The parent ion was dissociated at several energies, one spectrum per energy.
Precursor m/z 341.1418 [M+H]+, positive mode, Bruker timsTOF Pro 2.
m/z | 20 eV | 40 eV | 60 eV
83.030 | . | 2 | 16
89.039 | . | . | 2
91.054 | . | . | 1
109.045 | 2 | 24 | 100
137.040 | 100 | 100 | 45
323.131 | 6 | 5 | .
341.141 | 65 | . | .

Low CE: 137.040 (C8H6FO+) most intense. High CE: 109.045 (C7H6F+) most intense.
1. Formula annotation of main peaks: 137.040 C8H6FO+, 109.045 C7H6F+
2. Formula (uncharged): C18H17FN4O2
3. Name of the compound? 3-fluoro-4-methyl-N-{3-[2-(1H-1,2,4-triazol-1-yl)ethoxy]phenyl}benzamide
4. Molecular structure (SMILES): Cc1ccc(C(=O)Nc2cccc(OCCn3cncn3)c2)cc1F
